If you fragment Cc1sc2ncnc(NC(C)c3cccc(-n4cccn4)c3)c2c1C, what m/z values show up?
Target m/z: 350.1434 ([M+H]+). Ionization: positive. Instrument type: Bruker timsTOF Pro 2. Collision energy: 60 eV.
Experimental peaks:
77.039 | 20; 103.055 | 28; 115.055 | 14; 117.071 | 20; 127.055 | 18; 129.058 | 16; 130.063 | 28; 136.022 | 12; 143.073 | 21; 144.081 | 34; 155.062 | 10; 156.069 | 24; 163.033 | 100; 171.092 | 23; 180.059 | 30
Ion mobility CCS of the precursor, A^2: 185.4
